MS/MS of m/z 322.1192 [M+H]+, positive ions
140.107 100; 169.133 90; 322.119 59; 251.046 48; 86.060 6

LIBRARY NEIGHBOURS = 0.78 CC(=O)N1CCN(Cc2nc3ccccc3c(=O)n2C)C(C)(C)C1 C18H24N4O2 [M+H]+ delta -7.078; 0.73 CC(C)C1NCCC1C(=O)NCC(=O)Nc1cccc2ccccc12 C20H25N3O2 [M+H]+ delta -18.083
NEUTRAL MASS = 321.1123
FORMULA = C13H18F3N3OS
SMILES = CC(=O)N1CCN(Cc2ncc(C(F)(F)F)s2)C(C)(C)C1
INSTRUMENT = Orbitrap ID-X
COLLISION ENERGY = NCE 20%
